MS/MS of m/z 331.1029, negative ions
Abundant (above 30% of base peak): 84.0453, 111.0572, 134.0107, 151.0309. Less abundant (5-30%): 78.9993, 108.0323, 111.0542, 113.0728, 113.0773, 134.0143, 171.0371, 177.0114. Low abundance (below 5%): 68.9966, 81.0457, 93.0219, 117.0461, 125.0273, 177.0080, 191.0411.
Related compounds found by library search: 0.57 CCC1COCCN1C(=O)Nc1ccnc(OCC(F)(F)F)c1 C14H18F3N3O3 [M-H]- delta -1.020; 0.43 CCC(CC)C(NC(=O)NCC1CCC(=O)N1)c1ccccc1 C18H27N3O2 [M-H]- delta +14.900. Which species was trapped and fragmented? [M-H]-. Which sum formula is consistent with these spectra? C13H15F3N4O3. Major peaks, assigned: 171.0371 C7H5F2N2O-; 151.0309 C7H4FN2O-; 113.0728 C5H9N2O-; 108.0323 C5H4N2O-; 84.0453 C4H6NO-. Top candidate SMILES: CC1C(=O)NCCN1C(=O)Nc1ccnc(OCC(F)(F)F)c1. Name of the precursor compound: 2-methyl-3-oxo-N-[2-(2,2,2-trifluoroethoxy)pyridin-4-yl]piperazine-1-carboxamide. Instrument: Bruker timsTOF Pro 2. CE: 60 eV. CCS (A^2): 177.1.
